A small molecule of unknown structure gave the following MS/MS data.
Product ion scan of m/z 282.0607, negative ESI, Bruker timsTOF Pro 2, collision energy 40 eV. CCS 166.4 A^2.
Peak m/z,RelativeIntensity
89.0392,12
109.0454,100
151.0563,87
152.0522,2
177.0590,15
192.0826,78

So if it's [M-H]-, the molecule itself is 282.0607 + 1.0073 = 283.0680 Da.
There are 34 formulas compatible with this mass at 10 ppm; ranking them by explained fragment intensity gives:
C13H14FNO3S +0.5 ppm, 100%
C10H15F2NO4S -3.6 ppm, 100%
C9H13F3N3O2P -6.3 ppm, 100%
C11H11F2N5S -8.3 ppm, 100%
C11H13F4NOS +9.1 ppm, 100%
Equally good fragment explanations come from C13H14FNO3S and C11H11F2N5S. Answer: C13H14FNO3S, with +0.5 ppm error and RDBE 7.
Taking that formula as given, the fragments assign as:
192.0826 C11H11FNO-, loss of C2H2O2S
109.0454 C7H6F-, loss of C6H7NO3S
89.0392 C7H5-, loss of C6H8FNO3S
Product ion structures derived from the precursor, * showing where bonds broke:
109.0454 *c1ccc(C)c(F)c1
89.0392 *c1ccc(C)c(*)c1
With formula C13H14FNO3S, the structure that explains the spectrum is C1CC(NC(=O)c2ccc(C)c(F)c2)(C(=O)O)CS1.
